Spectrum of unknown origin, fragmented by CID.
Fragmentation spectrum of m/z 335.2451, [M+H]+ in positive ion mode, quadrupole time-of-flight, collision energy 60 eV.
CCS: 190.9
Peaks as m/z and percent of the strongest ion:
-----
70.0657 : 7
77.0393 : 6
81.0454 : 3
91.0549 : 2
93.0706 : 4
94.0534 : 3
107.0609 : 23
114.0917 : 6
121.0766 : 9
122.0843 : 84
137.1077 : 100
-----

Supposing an [M+H]+ ion, M works out to 335.2451 - 1.0073 = 334.2378 Da.
There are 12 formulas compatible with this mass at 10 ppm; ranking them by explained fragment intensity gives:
C18H30N4O2 +2.8 ppm, 100%
C23H30N2 -9.2 ppm, 98%
C11H27FN10O +7.4 ppm, 84%
C11H30N10S +0.8 ppm, 82%
Peak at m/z 114.0917: consistent with C6H12NO+ from C18H30N4O2, impossible for C23H30N2.
Note: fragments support C18H30N4O2 best. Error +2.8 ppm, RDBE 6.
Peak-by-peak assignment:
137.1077 C8H13N2+, loss of C10H18N2O2
122.0843 C7H10N2+, loss of C11H21N2O2
121.0766 C7H9N2+, loss of C11H22N2O2
114.0917 C6H12NO+, loss of C12H19N3O
107.0609 C6H7N2+, loss of C12H24N2O2
77.0393 C6H5+, loss of C12H26N4O2
70.0657 C4H8N+, loss of C14H23N3O2; pyrrolinium (proline/pyrrolidine immonium)
Name: 3-{[(5-tert-butyl-1H-pyrazol-3-yl)methyl](methyl)amino}-1-(oxan-4-yl)pyrrolidin-2-one; Formula: C18H30N4O2; SMILES: CN(Cc1cc(C(C)(C)C)[nH]n1)C1CCN(C2CCOCC2)C1=O
